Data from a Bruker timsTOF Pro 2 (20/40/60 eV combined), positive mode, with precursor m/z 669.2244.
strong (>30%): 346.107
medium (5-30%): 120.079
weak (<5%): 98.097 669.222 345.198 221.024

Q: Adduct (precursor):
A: [2M+Na]+
Q: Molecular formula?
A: C16H18FNO5
Q: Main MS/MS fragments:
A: 120.079 C6H11NNa+
Q: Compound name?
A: 1-[3-fluoro-5-(methoxycarbonyl)benzoyl]-3-methylpiperidine-2-carboxylic acid
Q: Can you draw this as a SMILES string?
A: COC(=O)c1cc(F)cc(C(=O)N2CCCC(C)C2C(=O)O)c1
